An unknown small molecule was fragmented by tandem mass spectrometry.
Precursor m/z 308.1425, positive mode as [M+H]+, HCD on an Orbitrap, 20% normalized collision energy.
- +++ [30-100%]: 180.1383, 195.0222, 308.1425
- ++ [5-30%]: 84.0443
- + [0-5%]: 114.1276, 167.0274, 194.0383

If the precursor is [M+H]+, then M = 308.1425 - 1.0073 = 307.1352 Da.
Accurate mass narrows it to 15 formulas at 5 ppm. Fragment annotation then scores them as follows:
C14H23ClFNO3 +0.6 ppm, 100%
C15H21N3O2S -0.7 ppm, 100%
C9H20F3N3O5 -0.9 ppm, 69%
C13H23FNO4P +1.1 ppm, 100%
Equal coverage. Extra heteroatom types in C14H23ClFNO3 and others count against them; C15H21N3O2S stands (-0.7 ppm, RDBE 7).
What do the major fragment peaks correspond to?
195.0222 C8H7N2O2S+, loss of C7H15N
180.1383 C11H18NO+, loss of C4H4N2OS
84.0443 C4H6NO+, loss of C11H16N2OS
Our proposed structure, O=C(CC1CSc2nccc(=O)n21)NC1CCCCCC1, matches the formula C15H21N3O2S.
